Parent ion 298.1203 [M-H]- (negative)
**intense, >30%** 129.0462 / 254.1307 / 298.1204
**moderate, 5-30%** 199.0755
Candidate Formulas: C16H17N3O3 (+2.0 ppm), C15H22ClNO3 (-4.2 ppm), C10H19F2N3O5 (-5.7 ppm), C11H26ClN3S2 (+6.4 ppm), C16H20ClF2N (+7.8 ppm); 31 CHNOPSFCl formulas within 10 ppm
Formula: C16H17N3O3
Fragments: 254.1307 C15H16N3O-, 129.0462 C8H5N2-
Smiles: CC1CCC(C(=O)O)CN1C(=O)c1ccc2nccnc2c1
Instrument: Bruker timsTOF Pro 2
Collision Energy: stepped 20/40/60 eV
Ccs: 177.8
